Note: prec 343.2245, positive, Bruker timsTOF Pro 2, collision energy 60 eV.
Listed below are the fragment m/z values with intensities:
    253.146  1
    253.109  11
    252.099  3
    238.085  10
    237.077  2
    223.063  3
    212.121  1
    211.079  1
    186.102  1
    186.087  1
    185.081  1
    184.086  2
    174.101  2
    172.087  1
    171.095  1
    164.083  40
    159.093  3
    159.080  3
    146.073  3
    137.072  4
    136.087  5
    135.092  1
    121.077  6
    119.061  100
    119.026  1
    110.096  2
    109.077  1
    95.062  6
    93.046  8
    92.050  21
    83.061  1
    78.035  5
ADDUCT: [M+H]+
FORMULA: C18H26N6O
NAME: 4-[methyl({[(2R,3S)-1-methyl-2-(1-methyl-1H-pyrazol-5-yl)piperidin-3-yl]methyl})amino]pyridine-2-carboxamide
SMILES: C1CCC(CN(C)c2ccnc(C(N)=O)c2)C(c2ccnn2C)N1C
